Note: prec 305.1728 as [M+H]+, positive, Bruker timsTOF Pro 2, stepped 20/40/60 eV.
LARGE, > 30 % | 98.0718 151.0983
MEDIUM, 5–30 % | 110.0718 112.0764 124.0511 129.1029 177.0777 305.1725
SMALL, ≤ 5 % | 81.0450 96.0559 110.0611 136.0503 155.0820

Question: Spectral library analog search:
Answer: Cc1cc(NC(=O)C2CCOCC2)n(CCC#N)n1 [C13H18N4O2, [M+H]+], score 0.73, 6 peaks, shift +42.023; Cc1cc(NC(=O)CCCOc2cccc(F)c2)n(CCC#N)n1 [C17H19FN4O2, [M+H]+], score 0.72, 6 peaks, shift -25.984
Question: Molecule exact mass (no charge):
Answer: 304.1648
Question: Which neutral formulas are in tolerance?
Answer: C16H23F3O2 (+1.7 ppm), C14H20N6O2 (+2.5 ppm), C8H22F2N6O4 (-5.1 ppm), C19H22F2O (+5.4 ppm), C14H22F6 (+9.7 ppm); 23 CHNOPSFCl formulas within 10 ppm
Question: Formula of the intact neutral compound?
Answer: C14H20N6O2
Question: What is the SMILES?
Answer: Cc1cc(NC(=O)NCC2CC(=O)N(C)C2)nn1CCC#N
